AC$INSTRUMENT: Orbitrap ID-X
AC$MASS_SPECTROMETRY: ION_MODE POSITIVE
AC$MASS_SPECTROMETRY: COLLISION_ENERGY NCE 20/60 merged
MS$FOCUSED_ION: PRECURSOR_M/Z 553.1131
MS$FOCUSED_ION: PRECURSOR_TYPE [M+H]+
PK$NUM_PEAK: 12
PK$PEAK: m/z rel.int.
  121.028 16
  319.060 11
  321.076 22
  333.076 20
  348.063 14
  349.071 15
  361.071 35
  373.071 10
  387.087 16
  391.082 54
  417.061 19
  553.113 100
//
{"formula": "C31H20O10", "fragments": "417.061 C23H13O8+, 387.087 C23H15O6+", "class": "Phenylpropanoids and polyketides > Flavonoids > Biflavonoids and polyflavonoids", "smiles": "O=c1cc(-c2ccc(O)cc2)oc2c(-c3c(-c4ccc(O)cc4)oc4cc(OC)cc(O)c4c3=O)c(O)cc(O)c12"}
